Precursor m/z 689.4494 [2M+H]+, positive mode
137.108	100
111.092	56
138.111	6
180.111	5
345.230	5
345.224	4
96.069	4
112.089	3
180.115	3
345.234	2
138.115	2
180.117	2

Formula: C19H28N4O2
Fragments: 345.230 C19H29N4O2+, 137.108 C8H13N2+, 111.092 C6H11N2+
Smiles: Cc1cccc(OCC(C)NC(=O)NC(C)c2c(C)nn(C)c2C)c1
Name: 1-[1-(3-methylphenoxy)propan-2-yl]-3-[1-(1,3,5-trimethyl-1H-pyrazol-4-yl)ethyl]urea
Instrument: Bruker timsTOF Pro 2
Collision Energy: 60 eV
Ccs: 267.4
